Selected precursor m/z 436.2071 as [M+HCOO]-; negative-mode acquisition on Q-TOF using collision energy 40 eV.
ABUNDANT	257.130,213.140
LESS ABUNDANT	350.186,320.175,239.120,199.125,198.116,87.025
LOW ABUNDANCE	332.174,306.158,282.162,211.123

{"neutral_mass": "391.2071", "formula": "C21H27F2N3O2", "smiles": "O=C(Cn1c(C2CCCCC2)nc2ccccc21)N1CCOCC1CC(F)F"}
